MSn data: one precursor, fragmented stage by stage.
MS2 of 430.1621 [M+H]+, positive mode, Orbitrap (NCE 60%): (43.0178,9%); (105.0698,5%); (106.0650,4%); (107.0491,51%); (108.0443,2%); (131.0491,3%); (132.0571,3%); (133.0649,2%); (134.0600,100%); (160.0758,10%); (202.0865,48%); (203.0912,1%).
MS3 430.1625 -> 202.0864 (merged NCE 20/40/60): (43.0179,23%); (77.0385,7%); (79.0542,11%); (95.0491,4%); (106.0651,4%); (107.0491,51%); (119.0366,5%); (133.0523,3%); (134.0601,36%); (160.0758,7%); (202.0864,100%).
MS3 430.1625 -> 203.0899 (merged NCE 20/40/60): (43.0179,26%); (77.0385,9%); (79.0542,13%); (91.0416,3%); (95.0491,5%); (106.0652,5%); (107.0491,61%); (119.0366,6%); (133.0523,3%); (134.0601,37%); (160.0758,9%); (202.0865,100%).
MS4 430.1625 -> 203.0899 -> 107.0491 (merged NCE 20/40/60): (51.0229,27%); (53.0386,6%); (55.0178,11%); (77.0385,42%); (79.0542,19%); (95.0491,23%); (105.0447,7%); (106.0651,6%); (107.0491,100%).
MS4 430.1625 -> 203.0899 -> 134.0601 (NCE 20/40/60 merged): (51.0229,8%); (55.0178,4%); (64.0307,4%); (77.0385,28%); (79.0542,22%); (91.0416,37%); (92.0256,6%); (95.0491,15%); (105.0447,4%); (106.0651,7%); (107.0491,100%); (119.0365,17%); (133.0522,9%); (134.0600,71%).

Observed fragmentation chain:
C22H20N7O3+ -(C10H8N6O)-> C12H12NO2+
What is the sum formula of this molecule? C22H19N7O3. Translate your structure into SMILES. c1ccc(-c2noc(-c3nnn(Cc4nc(-c5ccccc5OC)oc4C)c3C)n2)nc1.
